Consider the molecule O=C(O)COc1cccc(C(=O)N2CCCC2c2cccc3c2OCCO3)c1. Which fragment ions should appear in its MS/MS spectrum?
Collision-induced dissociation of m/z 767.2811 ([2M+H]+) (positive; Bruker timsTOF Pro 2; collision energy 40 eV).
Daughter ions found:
179.035  189
189.092  33
248.093  278
384.145  1000
CCS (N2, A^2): 258.9
